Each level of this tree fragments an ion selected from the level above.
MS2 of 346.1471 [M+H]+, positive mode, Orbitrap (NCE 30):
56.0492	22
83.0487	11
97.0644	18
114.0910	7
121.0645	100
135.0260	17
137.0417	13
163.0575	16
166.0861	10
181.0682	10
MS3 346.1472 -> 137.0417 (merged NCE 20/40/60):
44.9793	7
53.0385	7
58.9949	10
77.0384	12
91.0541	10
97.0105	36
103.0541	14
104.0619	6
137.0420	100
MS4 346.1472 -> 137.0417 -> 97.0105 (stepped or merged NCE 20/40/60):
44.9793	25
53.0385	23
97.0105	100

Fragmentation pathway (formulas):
C19H24NO3S+ -(C11H15NO3)-> C8H9S+ -(C3H4)-> C5H5S+
{"formula": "C19H23NO3S", "smiles": "CC(Oc1ccccc1)C(=O)NCC1(c2cccs2)CCOCC1"}
